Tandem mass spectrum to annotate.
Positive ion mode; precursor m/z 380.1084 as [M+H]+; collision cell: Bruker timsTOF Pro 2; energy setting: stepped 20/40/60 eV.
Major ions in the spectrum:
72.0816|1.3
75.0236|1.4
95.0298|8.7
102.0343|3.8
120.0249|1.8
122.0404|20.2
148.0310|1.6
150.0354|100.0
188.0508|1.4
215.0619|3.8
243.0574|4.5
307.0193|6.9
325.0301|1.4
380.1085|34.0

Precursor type [M+H]+; M(neutral) = 380.1084 - 1.0073 = 379.1011 Da.
Accurate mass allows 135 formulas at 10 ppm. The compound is C17H18FN3O4S (+2.4 ppm, 10 rings plus double bonds).
My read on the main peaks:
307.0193 C13H8FN2O4S+, loss of diethylamine (C4H11N)
243.0574 C13H8FN2O2+, loss of C4H11NO2S
215.0619 C12H8FN2O+, loss of C5H11NO3S
150.0354 C8H5FNO+, loss of C9H14N2O3S
122.0404 C7H5FN+, loss of C10H14N2O4S
102.0343 C7H4N+, loss of C10H15FN2O4S
For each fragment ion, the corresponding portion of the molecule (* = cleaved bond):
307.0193 *S(=O)(=O)c1ccc(=O)n(Cc2nc3cc(F)ccc3o2)c1
243.0574 *c1ccc(=O)n(Cc2nc3cc(F)ccc3o2)c1
150.0354 *Cc1nc2cc(F)ccc2o1
Solution: N,N-diethyl-1-[(5-fluoro-1,3-benzoxazol-2-yl)methyl]-6-oxo-1,6-dihydropyridine-3-sulfonamide (C17H18FN3O4S), SMILES CCN(CC)S(=O)(=O)c1ccc(=O)n(Cc2nc3cc(F)ccc3o2)c1.
